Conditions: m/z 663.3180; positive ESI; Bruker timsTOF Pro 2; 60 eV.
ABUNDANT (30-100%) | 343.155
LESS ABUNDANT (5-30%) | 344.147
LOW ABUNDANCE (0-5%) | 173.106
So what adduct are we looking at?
[2M+Na]+
Formula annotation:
C19H20N4O
Determine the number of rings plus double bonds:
12
Present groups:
amide, aniline nitrogen, nitrile, benzene ring, pyridine
Name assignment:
2-methyl-6-[3-(propan-2-yl)-1,2,3,4-tetrahydroquinoxaline-1-carbonyl]pyridine-3-carbonitrile
What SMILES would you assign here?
Cc1nc(C(=O)N2CC(C(C)C)Nc3ccccc32)ccc1C#N
